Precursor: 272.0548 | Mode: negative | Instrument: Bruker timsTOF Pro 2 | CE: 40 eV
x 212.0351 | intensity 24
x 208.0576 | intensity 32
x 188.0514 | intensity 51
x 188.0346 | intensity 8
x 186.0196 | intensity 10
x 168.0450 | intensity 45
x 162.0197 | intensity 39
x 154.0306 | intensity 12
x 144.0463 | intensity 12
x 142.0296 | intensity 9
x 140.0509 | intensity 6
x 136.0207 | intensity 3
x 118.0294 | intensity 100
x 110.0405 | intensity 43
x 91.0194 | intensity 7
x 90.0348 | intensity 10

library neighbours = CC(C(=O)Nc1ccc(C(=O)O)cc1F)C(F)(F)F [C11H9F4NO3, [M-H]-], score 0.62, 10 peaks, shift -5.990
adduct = [M-H]-
formula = C12H10F3NO3
name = 4-(3,3-difluorocyclobutaneamido)-3-fluorobenzoic acid
smiles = O=C(O)c1ccc(NC(=O)C2CC(F)(F)C2)c(F)c1
